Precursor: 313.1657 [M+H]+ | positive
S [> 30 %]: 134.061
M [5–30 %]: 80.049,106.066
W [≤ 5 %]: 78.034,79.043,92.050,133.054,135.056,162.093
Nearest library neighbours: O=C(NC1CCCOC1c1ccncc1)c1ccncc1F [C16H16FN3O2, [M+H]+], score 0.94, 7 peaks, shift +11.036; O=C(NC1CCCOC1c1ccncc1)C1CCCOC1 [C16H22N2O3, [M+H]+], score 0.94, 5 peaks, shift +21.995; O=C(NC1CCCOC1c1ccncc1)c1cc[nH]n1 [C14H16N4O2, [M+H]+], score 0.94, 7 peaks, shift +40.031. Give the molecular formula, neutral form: C17H20N4O2. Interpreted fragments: 162.093 C10H12NO+; 135.056 C7H7N2O+; 134.061 C8H8NO+; 106.066 C7H8N+; 80.049 C5H6N+. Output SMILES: Cc1cncc(NC(=O)NC2CCCOC2c2ccncc2)c1. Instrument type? Bruker timsTOF Pro 2. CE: 60 eV. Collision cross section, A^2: 175.1.
